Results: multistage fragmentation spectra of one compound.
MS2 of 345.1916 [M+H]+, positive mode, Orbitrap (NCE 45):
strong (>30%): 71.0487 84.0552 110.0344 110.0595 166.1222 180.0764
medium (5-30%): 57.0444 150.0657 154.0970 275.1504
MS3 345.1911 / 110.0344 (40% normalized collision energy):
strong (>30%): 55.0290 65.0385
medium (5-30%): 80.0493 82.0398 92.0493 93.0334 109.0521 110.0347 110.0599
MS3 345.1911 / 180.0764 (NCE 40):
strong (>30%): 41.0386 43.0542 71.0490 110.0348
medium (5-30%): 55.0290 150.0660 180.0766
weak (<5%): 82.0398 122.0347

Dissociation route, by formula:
C18H25N4O3+, minus C14H21NO2 gives C4H4N3O+
C18H25N4O3+, minus C10H15NO gives C8H10N3O2+
{"formula": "C18H24N4O3", "smiles": "CCCCOc1ccc(NC(=O)Nc2cnn(C3CCOC3)c2)cc1"}
